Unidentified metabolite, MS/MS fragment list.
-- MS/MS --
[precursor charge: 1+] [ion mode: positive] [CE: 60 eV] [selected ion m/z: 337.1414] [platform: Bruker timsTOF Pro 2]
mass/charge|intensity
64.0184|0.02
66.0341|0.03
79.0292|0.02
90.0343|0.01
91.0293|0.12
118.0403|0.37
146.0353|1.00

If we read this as [M+H]+, the neutral should be 337.1414 - 1.0073 = 336.1341 Da.
Of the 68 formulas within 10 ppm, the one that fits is C17H16N6O2 (+1.9 ppm, RDBE 13).
Reading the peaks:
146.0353 C7H4N3O+, loss of C10H13N3O
118.0403 C6H4N3+, loss of C11H13N3O2
It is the C17H16N6O2 compound drawn as c1nn2cccnc2c1C(=O)Nc1ccc2cnn(CCOC)c2c1.
